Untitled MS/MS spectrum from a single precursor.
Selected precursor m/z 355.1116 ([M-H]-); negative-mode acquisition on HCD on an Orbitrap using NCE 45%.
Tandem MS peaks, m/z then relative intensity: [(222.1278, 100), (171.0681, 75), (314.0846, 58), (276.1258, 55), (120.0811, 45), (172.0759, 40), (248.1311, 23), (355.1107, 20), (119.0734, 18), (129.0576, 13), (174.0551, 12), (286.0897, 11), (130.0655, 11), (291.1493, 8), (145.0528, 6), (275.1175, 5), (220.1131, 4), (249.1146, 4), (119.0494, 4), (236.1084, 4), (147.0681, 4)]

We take [M-H]-, so the intact neutral weighs 355.1116 + 1.0073 = 356.1189 Da.
Candidates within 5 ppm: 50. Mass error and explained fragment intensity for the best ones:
C9H18F2N8O3S -0.5 ppm, 100%
C19H20N2O3S -1.6 ppm, 98%
C10H22FN6O3PS -2.0 ppm, 98%
Coverage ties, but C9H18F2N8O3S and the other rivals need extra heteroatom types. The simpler C19H20N2O3S is right (-1.6 ppm; RDBE 11).
Observed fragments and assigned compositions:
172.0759 C11H10NO-, loss of C8H9NO2S
171.0681 C11H9NO-, loss of C8H10NO2S
129.0576 C9H7N-, loss of C10H12NO3S
120.0811 C8H10N-, loss of C11H9NO3S
119.0734 C8H9N-, loss of C11H10NO3S
Bond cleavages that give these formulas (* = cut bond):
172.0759 *c1ccc(-c2c(C)noc2C)cc1
171.0681 *c1ccc(-c2c(C)noc2C)cc1
120.0811 *Nc1cc(C)cc(C)c1
119.0734 *Nc1cc(C)cc(C)c1
It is 4-(3,5-DIMETHYL-1,2-OXAZOL-4-YL)-N-(3,5-DIMETHYLPHENYL)BENZENE-1-SULFONAMIDE, C19H20N2O3S; SMILES string Cc1cc(C)cc(NS(=O)(=O)c2ccc(-c3c(C)noc3C)cc2)c1.
